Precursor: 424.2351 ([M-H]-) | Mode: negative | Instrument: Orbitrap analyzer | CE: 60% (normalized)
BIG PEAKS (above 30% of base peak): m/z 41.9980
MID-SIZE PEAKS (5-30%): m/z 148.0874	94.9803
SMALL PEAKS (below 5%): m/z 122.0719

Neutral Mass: 425.2427
Precursor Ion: C23H30N5O3-
Fragments: 148.0874 C8H10N3-, 122.0719 C6H8N3-, 41.9980 CNO-
Diagnostic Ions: 41.9980 = cyanate
Formula: C23H31N5O3
Rdbe: 11
Groups: amide; methoxy; benzene ring; piperazine
Smiles: COc1ccccc1CC(C)CC(=O)N1CCN(c2nnc(C)c(C)c2C(N)=O)CC1
